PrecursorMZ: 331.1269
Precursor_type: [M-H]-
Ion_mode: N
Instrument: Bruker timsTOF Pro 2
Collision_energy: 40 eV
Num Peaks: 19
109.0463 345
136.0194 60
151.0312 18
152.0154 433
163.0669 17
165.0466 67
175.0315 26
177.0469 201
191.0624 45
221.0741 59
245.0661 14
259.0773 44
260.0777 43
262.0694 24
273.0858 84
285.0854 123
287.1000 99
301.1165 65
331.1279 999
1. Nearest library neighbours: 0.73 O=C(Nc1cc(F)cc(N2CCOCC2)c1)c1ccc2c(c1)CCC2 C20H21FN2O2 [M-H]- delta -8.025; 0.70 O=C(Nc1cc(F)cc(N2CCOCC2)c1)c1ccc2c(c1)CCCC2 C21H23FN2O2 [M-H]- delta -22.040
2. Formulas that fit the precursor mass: C18H18F2N2O2 (+1.6 ppm), C11H15F3N8O (+6.3 ppm), C13H21FN4O3S (+7.0 ppm); 60 CHNOPSFCl formulas within 10 ppm
3. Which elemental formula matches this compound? C18H18F2N2O2
4. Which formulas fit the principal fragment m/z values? 285.0854 C16H11F2N2O-, 177.0469 C9H6FN2O-, 109.0463 C7H6F-
5. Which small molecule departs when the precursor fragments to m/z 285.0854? C2H6O
6. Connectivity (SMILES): Cc1cc(C(=O)Nc2cc(F)cc(N3CCOCC3)c2)ccc1F
7. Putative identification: 4-fluoro-N-[3-fluoro-5-(morpholin-4-yl)phenyl]-3-methylbenzamide
